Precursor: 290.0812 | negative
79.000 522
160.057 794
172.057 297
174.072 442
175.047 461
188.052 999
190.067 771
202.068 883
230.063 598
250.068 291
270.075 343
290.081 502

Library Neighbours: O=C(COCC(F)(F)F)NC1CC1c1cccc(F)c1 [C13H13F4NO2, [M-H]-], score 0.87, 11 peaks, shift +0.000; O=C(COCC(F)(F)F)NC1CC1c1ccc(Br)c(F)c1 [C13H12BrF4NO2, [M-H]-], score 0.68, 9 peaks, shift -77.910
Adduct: [M-H]-
Neutral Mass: 291.0882
Formula: C13H13F4NO2
Smiles: c1(C2CC2NC(=O)COCC(F)(F)F)ccc(F)cc1
Instrument: Bruker timsTOF Pro 2
Collision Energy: 20/40/60 eV combined
Ccs: 164.2
